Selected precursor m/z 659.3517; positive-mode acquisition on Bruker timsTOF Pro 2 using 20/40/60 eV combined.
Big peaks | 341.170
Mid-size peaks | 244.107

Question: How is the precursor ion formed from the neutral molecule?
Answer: [2M+Na]+
Question: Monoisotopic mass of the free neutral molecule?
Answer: 318.1804
Question: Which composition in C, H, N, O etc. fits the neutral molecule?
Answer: C15H22N6O2
Question: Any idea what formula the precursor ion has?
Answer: C30H44N12NaO4+
Question: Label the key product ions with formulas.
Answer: 341.170 C15H22N6NaO2+; 244.107 C11H15N3NaO2+
Question: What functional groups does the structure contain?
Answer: alcohol; piperidine; pyrimidine
Question: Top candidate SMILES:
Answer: CCOc1cc(N2CCCC(O)(Cc3nncn3C)C2)ncn1
